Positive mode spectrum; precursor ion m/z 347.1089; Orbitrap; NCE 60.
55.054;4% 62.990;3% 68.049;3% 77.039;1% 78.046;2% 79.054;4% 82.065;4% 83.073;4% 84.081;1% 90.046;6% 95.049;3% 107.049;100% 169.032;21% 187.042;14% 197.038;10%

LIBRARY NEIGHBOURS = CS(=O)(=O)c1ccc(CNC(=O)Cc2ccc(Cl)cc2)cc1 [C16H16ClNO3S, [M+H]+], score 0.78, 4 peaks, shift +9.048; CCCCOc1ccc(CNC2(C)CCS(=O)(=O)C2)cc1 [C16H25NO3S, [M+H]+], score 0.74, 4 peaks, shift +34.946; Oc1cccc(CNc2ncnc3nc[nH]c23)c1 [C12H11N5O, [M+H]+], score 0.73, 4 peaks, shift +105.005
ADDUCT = [M+H]+
CANDIDATE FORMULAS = C11H18ClF3N4O3 (-1.0 ppm), C14H22N2O4S2 (-1.4 ppm), C10H10F4N10 (-2.8 ppm), C13H17F2N4O3P (+2.9 ppm); 45 CHNOPSFCl formulas within 5 ppm
FORMULA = C14H22N2O4S2
FRAGMENTS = 169.032 C8H9O2S+; 90.046 C7H6+; 83.073 C5H9N+; 82.065 C5H8N+; 79.054 C6H7+; 55.054 C4H7+
SMILES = CNC1CCN(S(=O)(=O)c2cc(S(C)(=O)=O)ccc2C)CC1
